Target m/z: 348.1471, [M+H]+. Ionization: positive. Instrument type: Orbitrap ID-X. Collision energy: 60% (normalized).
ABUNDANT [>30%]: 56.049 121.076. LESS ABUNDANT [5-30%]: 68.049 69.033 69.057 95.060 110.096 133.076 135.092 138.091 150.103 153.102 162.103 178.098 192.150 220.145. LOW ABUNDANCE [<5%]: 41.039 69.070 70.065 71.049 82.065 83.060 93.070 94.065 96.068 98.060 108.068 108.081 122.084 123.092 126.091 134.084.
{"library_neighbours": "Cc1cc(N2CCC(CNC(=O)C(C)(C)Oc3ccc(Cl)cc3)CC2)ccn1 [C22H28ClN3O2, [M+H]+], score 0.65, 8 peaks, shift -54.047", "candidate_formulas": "C17H22N3O3P (-0.2 ppm), C18H22ClN3O2 (-0.7 ppm), C13H23Cl2N7 (+1.8 ppm); 27 CHNOPSFCl formulas within 5 ppm", "formula": "C18H22ClN3O2", "fragments": "121.076 C7H9N2+, 95.060 C5H7N2+, 56.049 C3H6N+", "groups": "amide; benzene ring; pyrazole; aryl chloride", "smiles": "Cc1cnn(CC2CN(C(=O)C(C)(C)Oc3ccc(Cl)cc3)C2)c1"}
